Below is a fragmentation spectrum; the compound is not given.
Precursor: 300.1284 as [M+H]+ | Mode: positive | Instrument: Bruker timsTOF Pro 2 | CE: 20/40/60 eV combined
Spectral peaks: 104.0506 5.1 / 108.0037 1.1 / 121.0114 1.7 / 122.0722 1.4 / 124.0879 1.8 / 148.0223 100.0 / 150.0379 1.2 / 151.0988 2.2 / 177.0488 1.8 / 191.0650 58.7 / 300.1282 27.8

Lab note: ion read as [M+H]+, so M = 300.1284 - 1.0073 = 299.1211 Da.
Accurate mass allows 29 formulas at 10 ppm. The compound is C15H17N5S (+2.2 ppm, 10 rings plus double bonds).
Consistent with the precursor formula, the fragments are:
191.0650 C10H11N2S+, loss of C5H7N3
148.0223 C8H6NS+, loss of C7H12N4
Substructure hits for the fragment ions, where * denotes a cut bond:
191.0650 *CN(C)Cc1nc2ccccc2s1
148.0223 *Cc1nc2ccccc2s1
The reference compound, n1nc2n(c1CN(C)Cc1nc3ccccc3s1)CCC2, has the formula C15H17N5S.
